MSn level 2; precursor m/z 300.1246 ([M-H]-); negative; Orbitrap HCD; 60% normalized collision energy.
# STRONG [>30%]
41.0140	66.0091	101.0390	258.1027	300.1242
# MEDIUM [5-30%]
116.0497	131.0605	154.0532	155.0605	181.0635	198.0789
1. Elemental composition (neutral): C18H15N5
2. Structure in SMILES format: Cc1ccc(Nc2cc(-c3ccccc3)nc3ncnn23)cc1
